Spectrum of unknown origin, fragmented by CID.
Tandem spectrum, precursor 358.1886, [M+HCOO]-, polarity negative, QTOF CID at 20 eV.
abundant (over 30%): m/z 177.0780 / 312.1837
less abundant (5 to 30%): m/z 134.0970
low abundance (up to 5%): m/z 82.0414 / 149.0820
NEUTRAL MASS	313.1903
PRECURSOR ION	C18H24N5O3-
NEUTRAL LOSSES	CH2O2 (formic acid from the adduct) to 312.1837
FORMULA	C17H23N5O
SMILES	CCCc1ccc(NC(=O)NC2CCCn3nc(C)nc32)cc1
NAME	3-{2-methyl-5H,6H,7H,8H-[1,2,4]triazolo[1,5-a]pyridin-8-yl}-1-(4-propylphenyl)urea
